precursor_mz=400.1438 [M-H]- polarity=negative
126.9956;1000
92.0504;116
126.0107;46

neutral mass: 401.1506
candidate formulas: C14H24ClN9OS (-0.6 ppm), C21H24ClN3O3 (+1.1 ppm), C20H24N3O4P (+1.6 ppm), C11H22ClF6N7 (-4.6 ppm), C12H25FN5O7P (+8.8 ppm); 118 CHNOPSFCl formulas within 10 ppm
formula: C21H24ClN3O3
precursor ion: C21H23ClN3O3-
rdbe: 11
smiles: O=C(CN1CCC(NC(=O)COc2ccc(Cl)cc2)CC1)Nc1ccccc1
instrument: Bruker timsTOF Pro 2
collision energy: 60 eV
ccs: 211.1
